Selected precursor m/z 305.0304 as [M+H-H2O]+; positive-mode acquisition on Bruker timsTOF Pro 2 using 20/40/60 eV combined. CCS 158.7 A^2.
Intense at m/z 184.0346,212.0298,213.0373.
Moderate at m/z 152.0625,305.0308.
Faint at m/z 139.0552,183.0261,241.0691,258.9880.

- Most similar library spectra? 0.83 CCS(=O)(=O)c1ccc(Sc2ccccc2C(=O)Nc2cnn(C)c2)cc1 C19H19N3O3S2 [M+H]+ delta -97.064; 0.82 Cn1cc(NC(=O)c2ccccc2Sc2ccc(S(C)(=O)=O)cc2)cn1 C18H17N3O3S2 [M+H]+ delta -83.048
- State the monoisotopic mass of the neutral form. 322.0334
- Proposed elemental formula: C15H14O4S2
- Main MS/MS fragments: 213.0373 C13H9OS+, 212.0298 C13H8OS+, 184.0346 C12H8S+, 183.0261 C12H7S+
- Total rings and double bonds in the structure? 9
- Structural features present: carboxylic acid, sulfone, benzene ring
- Tentative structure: CCS(=O)(=O)c1ccc(Sc2ccccc2C(=O)O)cc1
- Assigned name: 2-{[4-(ethanesulfonyl)phenyl]sulfanyl}benzoic acid
